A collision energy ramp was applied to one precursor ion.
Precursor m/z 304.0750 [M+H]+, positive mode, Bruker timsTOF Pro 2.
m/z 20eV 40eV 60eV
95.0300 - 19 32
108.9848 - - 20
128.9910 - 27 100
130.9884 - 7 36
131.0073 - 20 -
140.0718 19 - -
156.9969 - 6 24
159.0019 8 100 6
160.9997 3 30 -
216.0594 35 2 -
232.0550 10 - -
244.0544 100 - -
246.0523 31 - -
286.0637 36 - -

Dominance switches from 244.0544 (C11H12ClFNO2+) to 128.9910 (C6H3ClF+) across the collision energy range.
1. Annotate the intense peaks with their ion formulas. 244.0544 C11H12ClFNO2+, 216.0594 C10H12ClFNO+, 159.0019 C7H5ClFO+, 131.0073 C6H5ClF+, 128.9910 C6H3ClF+, 95.0300 C6H4F+
2. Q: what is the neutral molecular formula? C13H15ClFNO4
3. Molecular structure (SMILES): CCN(CCC(=O)O)C(=O)COc1ccc(F)c(Cl)c1
